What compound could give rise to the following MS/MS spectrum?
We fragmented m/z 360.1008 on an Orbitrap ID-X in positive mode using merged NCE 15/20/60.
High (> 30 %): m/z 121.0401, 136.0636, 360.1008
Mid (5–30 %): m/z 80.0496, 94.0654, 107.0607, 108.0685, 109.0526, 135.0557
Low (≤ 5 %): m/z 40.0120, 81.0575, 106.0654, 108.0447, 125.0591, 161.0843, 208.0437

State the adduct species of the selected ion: [M+H]+
Precursor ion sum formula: C17H18N3O4S+
Formula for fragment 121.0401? C6H5N2O+
How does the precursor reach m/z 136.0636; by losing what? C10H10NO3S
Provide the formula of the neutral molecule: C17H17N3O4S
Does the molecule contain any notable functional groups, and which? lactam, aniline nitrogen, sulfonamide, benzene ring, pyridine
Inferred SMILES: O=C1CCCN1c1ccc(S(=O)(=O)Nc2cnc3c(c2)CCO3)cc1
